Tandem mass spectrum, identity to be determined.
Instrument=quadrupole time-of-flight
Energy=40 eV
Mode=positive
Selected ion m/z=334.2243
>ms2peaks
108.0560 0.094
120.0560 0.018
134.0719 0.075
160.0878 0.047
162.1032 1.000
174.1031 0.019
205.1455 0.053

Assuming [M+H]+, what neutral mass results? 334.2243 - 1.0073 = 333.2170 Da.
Formula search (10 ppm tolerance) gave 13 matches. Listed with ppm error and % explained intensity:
C17H27N5O2 +1.6 ppm, 100%
C14H28FN5O3 -1.8 ppm, 90%
C15H32N3O3P -3.3 ppm, 8%
With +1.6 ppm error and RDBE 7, C17H27N5O2 fits the fragments better than the alternatives.
The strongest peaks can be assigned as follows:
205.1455 C11H17N4+, loss of C6H11NO2
162.1032 C9H12N3+, loss of C8H16N2O2
160.0878 C9H10N3+, loss of C8H18N2O2
134.0719 C7H8N3+, loss of C10H20N2O2
108.0560 C5H6N3+, loss of C12H22N2O2
The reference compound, CN(CCC(=O)N1CCOCC1)C1CCCN(c2cccnn2)C1, has the formula C17H27N5O2.
